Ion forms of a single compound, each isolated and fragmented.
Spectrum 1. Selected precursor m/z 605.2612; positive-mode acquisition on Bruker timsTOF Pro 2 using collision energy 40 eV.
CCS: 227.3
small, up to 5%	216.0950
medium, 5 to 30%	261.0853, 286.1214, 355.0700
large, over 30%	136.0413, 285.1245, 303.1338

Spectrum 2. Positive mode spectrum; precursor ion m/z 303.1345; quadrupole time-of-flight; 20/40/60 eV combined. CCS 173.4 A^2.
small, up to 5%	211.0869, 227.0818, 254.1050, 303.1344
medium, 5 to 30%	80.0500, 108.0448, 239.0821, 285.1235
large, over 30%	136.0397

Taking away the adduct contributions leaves 302.1270 from 605.2612 as [2M+H]+; 302.1272 from 303.1345 as [M+H]+.
What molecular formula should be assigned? C16H18N2O4. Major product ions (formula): from the [M+H]+ precursor, 285.1235 C16H17N2O3+; 239.0821 C14H11N2O2+; 136.0397 C7H6NO2+; 108.0448 C6H6NO+; 80.0500 C5H6N+. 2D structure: COc1cc(C)c(NC(=O)c2ccc(C)[nH]c2=O)cc1OC.
